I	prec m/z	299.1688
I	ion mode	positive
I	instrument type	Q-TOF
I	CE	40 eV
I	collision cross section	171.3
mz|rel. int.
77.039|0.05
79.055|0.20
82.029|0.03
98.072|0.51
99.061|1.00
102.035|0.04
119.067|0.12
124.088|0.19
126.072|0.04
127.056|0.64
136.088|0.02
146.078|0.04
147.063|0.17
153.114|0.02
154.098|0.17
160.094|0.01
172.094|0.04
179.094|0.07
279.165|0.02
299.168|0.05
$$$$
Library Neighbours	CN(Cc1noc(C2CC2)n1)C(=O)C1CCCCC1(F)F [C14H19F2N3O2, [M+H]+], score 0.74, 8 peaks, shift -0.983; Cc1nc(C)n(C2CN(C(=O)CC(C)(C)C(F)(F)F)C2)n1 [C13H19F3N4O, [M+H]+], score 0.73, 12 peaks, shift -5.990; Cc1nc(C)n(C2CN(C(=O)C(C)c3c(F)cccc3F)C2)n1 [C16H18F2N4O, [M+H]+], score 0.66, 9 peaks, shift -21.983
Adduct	[M+H]+
Formula	C14H20F2N4O
Groups	amide
Smiles	Cc1nc(C)n(C2CN(C(=O)C3CCCCC3(F)F)C2)n1
